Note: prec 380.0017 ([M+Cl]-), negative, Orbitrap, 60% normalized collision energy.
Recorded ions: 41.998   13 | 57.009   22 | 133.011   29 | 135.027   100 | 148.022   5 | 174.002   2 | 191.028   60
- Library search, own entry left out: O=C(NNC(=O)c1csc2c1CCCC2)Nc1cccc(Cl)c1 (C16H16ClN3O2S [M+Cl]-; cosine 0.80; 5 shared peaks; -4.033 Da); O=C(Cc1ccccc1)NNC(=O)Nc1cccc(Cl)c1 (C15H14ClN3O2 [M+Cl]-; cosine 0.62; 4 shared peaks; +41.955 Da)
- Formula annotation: C16H12ClN3O2S
- Formula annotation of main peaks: 148.022 C8H6NS-, 135.027 C8H7S-, 133.011 C8H5S-, 57.009 CHN2O-, 41.998 CNO-
- Proposed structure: O=C(NNC(=O)c1csc2ccccc12)Nc1cccc(Cl)c1
